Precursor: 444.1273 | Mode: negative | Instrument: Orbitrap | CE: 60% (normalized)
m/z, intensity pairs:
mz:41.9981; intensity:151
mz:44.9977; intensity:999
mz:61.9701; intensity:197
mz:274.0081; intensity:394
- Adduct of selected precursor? [M+HCOO]-
- what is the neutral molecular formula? C17H25N3O4S2
- Top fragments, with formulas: 61.9701 NOS-; 41.9981 CNO-
- Predicted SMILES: CCNS(=O)(=O)c1ccc(C(=O)N=S2(=O)CCCC3(CCCN3)C2)cc1
